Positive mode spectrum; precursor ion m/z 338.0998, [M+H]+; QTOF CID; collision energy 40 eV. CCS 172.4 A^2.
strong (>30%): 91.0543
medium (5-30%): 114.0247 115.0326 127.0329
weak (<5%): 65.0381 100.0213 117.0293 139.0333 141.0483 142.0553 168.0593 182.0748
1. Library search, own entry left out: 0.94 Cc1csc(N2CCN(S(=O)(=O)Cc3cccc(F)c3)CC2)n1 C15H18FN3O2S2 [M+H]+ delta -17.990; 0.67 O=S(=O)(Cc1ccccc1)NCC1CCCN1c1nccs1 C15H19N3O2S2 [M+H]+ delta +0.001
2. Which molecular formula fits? C15H19N3O2S2
3. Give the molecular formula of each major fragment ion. 182.0748 C8H12N3S+; 127.0329 C5H7N2S+; 115.0326 C4H7N2S+; 114.0247 C4H6N2S+; 91.0543 C7H7+
4. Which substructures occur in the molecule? sulfonamide, benzene ring, piperazine, thiazole
5. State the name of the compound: 1-(5-methyl-1,3-thiazol-2-yl)-4-phenylmethanesulfonylpiperazine
6. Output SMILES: Cc1cnc(N2CCN(S(=O)(=O)Cc3ccccc3)CC2)s1
